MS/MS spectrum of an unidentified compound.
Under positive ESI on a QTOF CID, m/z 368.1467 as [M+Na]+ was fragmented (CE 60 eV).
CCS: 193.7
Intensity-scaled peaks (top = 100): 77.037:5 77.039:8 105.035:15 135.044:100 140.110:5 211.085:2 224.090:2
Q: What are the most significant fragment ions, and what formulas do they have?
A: 135.044 C8H7O2+; 105.035 C7H5O+; 77.039 C6H5+
Q: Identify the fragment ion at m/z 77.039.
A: C6H5+
Q: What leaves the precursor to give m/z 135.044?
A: C11H16NNaO3
Q: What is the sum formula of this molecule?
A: C19H23NO5
Q: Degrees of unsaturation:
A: 9
Q: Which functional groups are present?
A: carboxylic acid; amide; benzene ring
Q: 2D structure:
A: O=C(O)C1CCC(C(=O)N(Cc2ccc3c(c2)OCO3)CC2CC2)C1
